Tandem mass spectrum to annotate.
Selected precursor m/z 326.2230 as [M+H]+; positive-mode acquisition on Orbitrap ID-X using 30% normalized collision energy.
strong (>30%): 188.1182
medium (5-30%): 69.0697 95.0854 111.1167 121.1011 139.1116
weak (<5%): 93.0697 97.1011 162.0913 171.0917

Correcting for [M+H]+, the parent compound comes out at 326.2230 - 1.0073 = 325.2157 Da.
9 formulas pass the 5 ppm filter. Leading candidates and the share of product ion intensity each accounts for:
C20H27N3O +1.0 ppm, 100%
C10H25F2N9O +2.2 ppm, 89%
C17H28FN3O2 -2.6 ppm, 41%
C10H28FN9S -4.7 ppm, 84%
Highest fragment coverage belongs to C20H27N3O, which deviates by +1.0 ppm and has RDBE 9.
Fragment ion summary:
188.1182 C11H14N3+, loss of C9H14O
171.0917 C11H11N2+, loss of C9H17NO
162.0913 C10H12NO+, loss of C10H16N2
139.1116 C9H15O+, loss of C11H13N3
121.1011 C9H13+, loss of C11H15N3O
111.1167 C8H15+, loss of C12H13N3O
95.0854 C7H11+, loss of C13H17N3O
69.0697 C5H9+, loss of C15H19N3O
Our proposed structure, CC1CCCCC1CC(=O)N1CCC(C#N)(c2ccccn2)CC1, matches the formula C20H27N3O.
Why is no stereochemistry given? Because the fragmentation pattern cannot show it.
